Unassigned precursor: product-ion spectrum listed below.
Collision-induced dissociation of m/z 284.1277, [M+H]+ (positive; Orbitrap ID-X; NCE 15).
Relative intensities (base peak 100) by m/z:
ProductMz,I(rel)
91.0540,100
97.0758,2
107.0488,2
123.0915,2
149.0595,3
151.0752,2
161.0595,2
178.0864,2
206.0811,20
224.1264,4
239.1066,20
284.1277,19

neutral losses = C6H6 (benzene) to 206.0811
formula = C17H17NO3
smiles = C1(C)Oc2ccccc2OC1C(=O)NCc1ccccc1
